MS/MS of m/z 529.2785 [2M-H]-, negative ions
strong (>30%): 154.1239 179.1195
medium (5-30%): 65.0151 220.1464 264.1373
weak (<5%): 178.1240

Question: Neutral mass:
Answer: 265.1426
Question: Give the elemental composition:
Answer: C13H19N3O3
Question: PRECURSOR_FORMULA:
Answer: C26H37N6O6-
Question: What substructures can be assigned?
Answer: carboxylic acid; amide; pyrazole
Question: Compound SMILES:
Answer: CC1(C(=O)Nc2cc(C(=O)O)[nH]n2)CCCCCC1
Question: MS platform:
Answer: Bruker timsTOF Pro 2
Question: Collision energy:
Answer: 60 eV
Question: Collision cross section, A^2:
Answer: 247.9
